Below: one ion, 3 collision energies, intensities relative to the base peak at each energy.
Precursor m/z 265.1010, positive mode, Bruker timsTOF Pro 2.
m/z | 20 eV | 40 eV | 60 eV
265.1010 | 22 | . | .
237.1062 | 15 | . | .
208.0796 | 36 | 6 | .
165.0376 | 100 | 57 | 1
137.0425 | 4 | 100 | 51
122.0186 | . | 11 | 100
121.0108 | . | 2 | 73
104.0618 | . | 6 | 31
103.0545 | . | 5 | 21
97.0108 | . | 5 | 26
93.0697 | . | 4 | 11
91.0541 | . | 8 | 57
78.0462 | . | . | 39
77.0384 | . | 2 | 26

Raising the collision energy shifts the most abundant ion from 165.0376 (C9H9OS+) to 122.0186 (C7H6S+).
1. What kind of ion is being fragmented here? [M+H]+
2. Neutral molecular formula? C13H16N2O2S
3. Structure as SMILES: CSc1ccc(C)c(C(=O)N2CCNC(=O)C2)c1
